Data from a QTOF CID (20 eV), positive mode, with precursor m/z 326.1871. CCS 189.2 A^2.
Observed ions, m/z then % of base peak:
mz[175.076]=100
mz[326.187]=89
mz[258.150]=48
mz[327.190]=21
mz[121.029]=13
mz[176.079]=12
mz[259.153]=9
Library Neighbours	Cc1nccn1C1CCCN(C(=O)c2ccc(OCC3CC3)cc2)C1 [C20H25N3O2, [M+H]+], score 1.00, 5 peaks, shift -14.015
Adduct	[M+H]+
Neutral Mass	325.1790
Formula	C19H23N3O2
Smiles	O=C(c1ccc(OCC2CC2)cc1)N1CCCC(n2ccnc2)C1
Name	1-[4-(cyclopropylmethoxy)benzoyl]-3-(1H-imidazol-1-yl)piperidine
